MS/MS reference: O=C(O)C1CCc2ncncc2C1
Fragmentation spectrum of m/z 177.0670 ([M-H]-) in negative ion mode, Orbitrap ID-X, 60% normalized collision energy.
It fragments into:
m/z: 90.0345, relInt: 8; m/z: 117.0453, relInt: 100; m/z: 131.0608, relInt: 28
